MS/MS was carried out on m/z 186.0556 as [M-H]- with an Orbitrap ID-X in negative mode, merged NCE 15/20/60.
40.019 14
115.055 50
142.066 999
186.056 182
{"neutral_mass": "187.0633", "formula": "C11H9NO2", "fragments": "142.066 C10H8N-", "rdbe": "8", "smiles": "c1cccc(-c2cc[nH]c2C(=O)O)c1"}
